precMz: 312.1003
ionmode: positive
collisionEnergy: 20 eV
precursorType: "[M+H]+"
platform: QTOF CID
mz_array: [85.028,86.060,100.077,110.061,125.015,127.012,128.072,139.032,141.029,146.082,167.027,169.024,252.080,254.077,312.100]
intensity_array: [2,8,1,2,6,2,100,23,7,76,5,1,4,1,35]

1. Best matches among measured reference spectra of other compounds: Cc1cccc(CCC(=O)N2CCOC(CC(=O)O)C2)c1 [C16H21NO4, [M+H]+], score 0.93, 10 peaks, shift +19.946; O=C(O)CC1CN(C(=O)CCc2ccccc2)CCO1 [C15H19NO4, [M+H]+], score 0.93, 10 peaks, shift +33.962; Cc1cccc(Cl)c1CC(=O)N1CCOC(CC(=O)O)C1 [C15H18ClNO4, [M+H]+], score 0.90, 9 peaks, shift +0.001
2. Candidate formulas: C15H18ClNO4 (+1.9 ppm), C10H18ClF4NO3 (+6.1 ppm), C8H12F3N7O3 (-7.5 ppm); 50 CHNOPSFCl formulas within 10 ppm
3. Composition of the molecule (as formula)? C15H18ClNO4
4. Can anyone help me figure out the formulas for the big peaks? 146.082 C6H12NO3+, 139.032 C8H8Cl+, 128.072 C6H10NO2+, 125.015 C7H6Cl+, 86.060 C4H8NO+
5. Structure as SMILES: O=C(O)CC1CN(C(=O)CCc2ccc(Cl)cc2)CCO1
